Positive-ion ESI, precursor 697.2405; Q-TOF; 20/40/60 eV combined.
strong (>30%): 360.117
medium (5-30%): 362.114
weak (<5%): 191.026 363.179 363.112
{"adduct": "[2M+Na]+", "formula": "C16H20FN3O2S", "smiles": "CCOc1ccc(CNC(=O)NCc2ncc(CC)s2)cc1F"}
